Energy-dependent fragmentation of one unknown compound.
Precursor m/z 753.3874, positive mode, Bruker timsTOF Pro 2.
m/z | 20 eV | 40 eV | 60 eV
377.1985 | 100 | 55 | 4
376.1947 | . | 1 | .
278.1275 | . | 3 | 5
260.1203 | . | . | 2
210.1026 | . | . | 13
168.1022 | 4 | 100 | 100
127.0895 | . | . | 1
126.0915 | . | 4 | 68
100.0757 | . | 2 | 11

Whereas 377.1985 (C22H25N4O2+) is the most intense fragment under gentle conditions, 168.1022 (C9H14NO2+) prevails under harsh ones.
Adduct: [2M+H]+
Fragments: 377.1985 C22H25N4O2+; 210.1026 C13H12N3+; 168.1022 C9H14NO2+; 126.0915 C7H12NO+; 100.0757 C5H10NO+
Formula: C22H24N4O2
Smiles: C(C)(CC(=O)Nc1ccccc1-c1nc2ccccc2[nH]1)N1CCCCC1=O
